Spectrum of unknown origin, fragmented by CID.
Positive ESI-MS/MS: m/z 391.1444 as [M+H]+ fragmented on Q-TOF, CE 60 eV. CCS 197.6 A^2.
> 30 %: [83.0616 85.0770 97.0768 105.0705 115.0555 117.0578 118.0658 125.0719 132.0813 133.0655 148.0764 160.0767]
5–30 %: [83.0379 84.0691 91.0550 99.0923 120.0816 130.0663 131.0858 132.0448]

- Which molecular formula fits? C18H22N4O4S
- In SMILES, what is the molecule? O=C1CCCc2cc(S(=O)(=O)N3CCN(Cc4ccon4)CC3)ccc2N1
